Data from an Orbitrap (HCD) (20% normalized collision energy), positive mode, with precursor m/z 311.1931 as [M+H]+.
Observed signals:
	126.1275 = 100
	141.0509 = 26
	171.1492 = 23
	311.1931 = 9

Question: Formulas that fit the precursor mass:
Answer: C17H24F2N2O (+0.5 ppm), C12H30N4OS2 (-0.9 ppm), C14H25F3N2O2 (-3.2 ppm), C13H31N2O2PS (+4.6 ppm), C15H29F2O2P (-4.8 ppm); 10 CHNOPSFCl formulas within 5 ppm
Question: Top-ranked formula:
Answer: C17H24F2N2O
Question: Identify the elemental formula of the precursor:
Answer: C17H25F2N2O+
Question: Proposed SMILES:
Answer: CC(NC(=O)C(N)CC1CCCCC1)c1ccc(F)c(F)c1
